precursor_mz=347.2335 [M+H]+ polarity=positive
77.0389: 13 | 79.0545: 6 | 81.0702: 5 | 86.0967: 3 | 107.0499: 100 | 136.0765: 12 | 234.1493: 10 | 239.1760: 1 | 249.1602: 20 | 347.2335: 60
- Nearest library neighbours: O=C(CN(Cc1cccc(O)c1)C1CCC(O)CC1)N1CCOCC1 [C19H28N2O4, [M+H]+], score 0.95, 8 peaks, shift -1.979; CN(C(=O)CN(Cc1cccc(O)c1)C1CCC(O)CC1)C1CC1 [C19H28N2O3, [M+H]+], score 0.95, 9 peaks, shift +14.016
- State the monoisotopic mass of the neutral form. 346.2256
- Which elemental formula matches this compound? C20H30N2O3
- What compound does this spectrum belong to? N-cyclopentyl-2-[(4-hydroxycyclohexyl)[(3-hydroxyphenyl)methyl]amino]acetamide
- Tentative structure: O=C(CN(Cc1cccc(O)c1)C1CCC(O)CC1)NC1CCCC1
- Instrument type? Bruker timsTOF Pro 2
- CE: 20/40/60 eV combined
- Collision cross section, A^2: 191.6
